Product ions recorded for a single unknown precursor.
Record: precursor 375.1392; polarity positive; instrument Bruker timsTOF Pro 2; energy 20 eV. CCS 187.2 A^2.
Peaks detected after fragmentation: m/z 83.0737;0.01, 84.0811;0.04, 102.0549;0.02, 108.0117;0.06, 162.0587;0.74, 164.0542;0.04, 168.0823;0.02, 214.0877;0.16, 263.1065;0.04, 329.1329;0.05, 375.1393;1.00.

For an [M+H]+ ion, the uncharged species has mass 375.1392 - 1.0073 = 374.1319 Da.
Mass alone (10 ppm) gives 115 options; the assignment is C16H23FN2O5S, error +2.0 ppm, RDBE 6.
Breaking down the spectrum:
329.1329 C15H22FN2O3S+, loss of formic acid (or H2O + CO) (CH2O2)
263.1065 C10H19N2O4S+, loss of C6H5FO
214.0877 C10H13FNO3+, loss of C6H11NO2S
162.0587 C6H12NO2S+, loss of C10H12FNO3
108.0117 C2H6NO2S+, loss of C14H18FNO3
84.0811 C5H10N+, loss of C11H14FNO5S; tetrahydropyridinium (piperidine type)
We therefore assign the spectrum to CS(=O)(=O)N1CCC(N(CCOc2ccc(F)cc2)CC(=O)O)CC1, a compound of formula C16H23FN2O5S.
